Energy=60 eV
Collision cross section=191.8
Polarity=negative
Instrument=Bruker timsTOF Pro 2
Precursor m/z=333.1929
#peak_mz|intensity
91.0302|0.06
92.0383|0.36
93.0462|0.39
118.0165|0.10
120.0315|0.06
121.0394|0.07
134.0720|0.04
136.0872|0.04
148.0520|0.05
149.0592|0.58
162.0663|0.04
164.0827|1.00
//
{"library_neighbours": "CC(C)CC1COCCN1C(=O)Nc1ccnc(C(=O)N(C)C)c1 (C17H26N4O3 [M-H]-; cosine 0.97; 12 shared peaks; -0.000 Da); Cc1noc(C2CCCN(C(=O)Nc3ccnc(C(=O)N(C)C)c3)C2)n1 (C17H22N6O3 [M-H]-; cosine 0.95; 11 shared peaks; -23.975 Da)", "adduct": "[M-H]-", "neutral_mass": "334.2005", "formula": "C17H26N4O3", "precursor_ion": "C17H25N4O3-", "smiles": "CN(C)C(=O)c1cc(NC(=O)N2CC(C)(C)OC(C)(C)C2)ccn1"}
